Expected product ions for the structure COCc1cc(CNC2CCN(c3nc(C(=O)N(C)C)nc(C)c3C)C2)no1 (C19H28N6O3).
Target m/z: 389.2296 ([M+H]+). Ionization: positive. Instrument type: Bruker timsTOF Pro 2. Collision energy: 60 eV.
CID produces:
intense [over 30%]: 134.0721 [C7H8N3+],175.0987 [C9H11N4+]. moderate [5 to 30%]: 133.0769 [C8H9N2+],146.0719 [C8H8N3+],148.0881 [C8H10N3+],162.0910,174.1034 [C10H12N3+],207.1244 [C10H15N4O+].
Ion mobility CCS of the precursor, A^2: 183.6
